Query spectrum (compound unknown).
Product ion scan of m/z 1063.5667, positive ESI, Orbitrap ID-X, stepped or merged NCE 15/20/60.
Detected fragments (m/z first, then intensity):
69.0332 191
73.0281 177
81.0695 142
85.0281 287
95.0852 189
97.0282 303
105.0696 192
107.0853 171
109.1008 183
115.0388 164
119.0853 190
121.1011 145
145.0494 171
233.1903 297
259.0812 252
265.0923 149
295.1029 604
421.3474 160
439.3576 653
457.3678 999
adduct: [M+H]+
neutral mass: 1062.5611
precursor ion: C52H87O22+
formula: C52H86O22
name: desglucoanagalloside B
smiles: C1(OC2OC(CO)C(O)C(O)C2O)C(OC2CCC3(C)C(CCC4(C)C3CCC35OCC6(CCC(C)(C)CC63)C(O)CC45C)C2(C)CO)OCC(OC2OC(CO)C(O)C(O)C2OC2OCC(O)C(O)C2O)C1O
